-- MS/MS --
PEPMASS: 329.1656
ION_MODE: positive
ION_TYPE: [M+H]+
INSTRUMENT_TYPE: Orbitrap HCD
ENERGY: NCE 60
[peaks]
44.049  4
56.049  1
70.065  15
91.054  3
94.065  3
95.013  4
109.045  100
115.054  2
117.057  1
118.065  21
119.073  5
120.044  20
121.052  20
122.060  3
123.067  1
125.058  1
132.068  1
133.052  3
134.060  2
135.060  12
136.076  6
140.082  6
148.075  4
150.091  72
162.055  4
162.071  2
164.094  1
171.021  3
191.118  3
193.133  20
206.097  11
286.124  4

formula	C19H21FN2O2
fragments	150.091 C9H12NO+, 118.065 C8H8N+, 109.045 C7H6F+
diagnostic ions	109.045 = fluorobenzyl
smiles	COc1ccccc1N1CCN(C(=O)Cc2cccc(F)c2)CC1
